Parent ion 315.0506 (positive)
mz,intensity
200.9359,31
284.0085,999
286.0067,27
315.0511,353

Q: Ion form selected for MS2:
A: [M+H]+
Q: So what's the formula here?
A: C13H16BrFN2O
Q: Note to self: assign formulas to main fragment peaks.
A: 284.0085 C12H12BrFNO+, 200.9359 C7H3BrFO+
Q: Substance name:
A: {[1-(3-bromo-5-fluorobenzoyl)pyrrolidin-2-yl]methyl}(methyl)amine
Q: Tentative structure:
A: C1(CNC)CCCN1C(=O)c1cc(F)cc(Br)c1
Q: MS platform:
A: Bruker timsTOF Pro 2
Q: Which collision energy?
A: 20 eV
Q: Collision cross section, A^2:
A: 166.7
